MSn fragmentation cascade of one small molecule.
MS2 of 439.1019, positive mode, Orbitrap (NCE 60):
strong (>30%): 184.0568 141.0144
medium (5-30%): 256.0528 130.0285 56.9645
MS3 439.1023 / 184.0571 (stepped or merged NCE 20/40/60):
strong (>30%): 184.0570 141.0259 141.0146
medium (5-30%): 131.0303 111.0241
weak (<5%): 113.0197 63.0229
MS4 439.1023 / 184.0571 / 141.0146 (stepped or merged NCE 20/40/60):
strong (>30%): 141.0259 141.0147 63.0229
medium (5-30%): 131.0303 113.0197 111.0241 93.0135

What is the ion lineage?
C24H18ClF2N2O2+, minus C15H10ClNO gives C9H8F2NO+, minus C2H5N gives C7H3F2O+
1. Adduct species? [M+H]+
2. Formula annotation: C24H17ClF2N2O2
3. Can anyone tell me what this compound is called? (R)-VU 6008667
4. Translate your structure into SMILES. Cc1cc(C23c4ccccc4C(=O)N2CCN3C(=O)c2ccc(F)c(F)c2)ccc1Cl
